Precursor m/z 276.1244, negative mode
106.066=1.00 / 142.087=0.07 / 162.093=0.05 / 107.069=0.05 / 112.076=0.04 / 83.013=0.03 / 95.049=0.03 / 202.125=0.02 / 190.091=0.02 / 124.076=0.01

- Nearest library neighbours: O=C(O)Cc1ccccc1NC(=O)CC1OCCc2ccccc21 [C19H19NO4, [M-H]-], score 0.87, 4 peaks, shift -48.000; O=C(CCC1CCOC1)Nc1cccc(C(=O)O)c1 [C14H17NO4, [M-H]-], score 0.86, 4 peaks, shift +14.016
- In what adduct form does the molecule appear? [M-H]-
- Formula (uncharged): C15H19NO4
- Write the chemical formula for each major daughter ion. 162.093 C10H12NO-, 142.087 C7H12NO2-, 112.076 C6H10NO-, 106.066 C7H8N-
- Record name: 4-methyl-3-[3-(oxolan-2-yl)propanamido]benzoic acid
- Compound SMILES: Cc1ccc(C(=O)O)cc1NC(=O)CCC1CCCO1
- Instrument: Bruker timsTOF Pro 2
- Collision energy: 40 eV
- Collision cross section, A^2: 168.1
